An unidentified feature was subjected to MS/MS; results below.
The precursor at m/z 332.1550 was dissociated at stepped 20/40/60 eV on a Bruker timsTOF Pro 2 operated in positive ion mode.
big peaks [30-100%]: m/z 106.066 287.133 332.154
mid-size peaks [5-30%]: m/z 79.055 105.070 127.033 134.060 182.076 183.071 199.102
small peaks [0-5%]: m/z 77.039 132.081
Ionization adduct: [M+H]+. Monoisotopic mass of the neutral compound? 331.1467. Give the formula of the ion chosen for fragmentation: C16H22N5OS+. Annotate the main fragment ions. 287.133 C15H19N4S+; 199.102 C8H15N4S+; 134.060 C8H8NO+; 106.066 C7H8N+; 79.055 C6H7+. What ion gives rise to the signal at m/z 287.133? C15H19N4S+. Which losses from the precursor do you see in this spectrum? CH3NO (formamide (or NH3 + CO)) to 287.133. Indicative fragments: 77.039 = phenyl. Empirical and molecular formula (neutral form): C16H21N5OS. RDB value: 9. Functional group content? amide, tertiary amine, benzene ring, piperazine. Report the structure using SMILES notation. CCc1nsc(N2CCN(C(C(N)=O)c3ccccc3)CC2)n1. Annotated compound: 2-[4-(3-ethyl-1,2,4-thiadiazol-5-yl)piperazin-1-yl]-2-phenylacetamide.
